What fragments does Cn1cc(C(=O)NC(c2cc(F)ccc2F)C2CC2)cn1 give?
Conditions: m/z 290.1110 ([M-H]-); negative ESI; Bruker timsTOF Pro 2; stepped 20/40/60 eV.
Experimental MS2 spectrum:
m/z 93.0142, 100 (C6H2F-); 106.0409, 18 (C5H4N3-); 113.0209, 58 (C6H3F2-); 133.0318, 12 (C8H4FN-); 176.0507, 75; 203.0628, 28; 229.0644, 26; 290.1108, 25 (C15H14F2N3O-)
CCS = 169.6
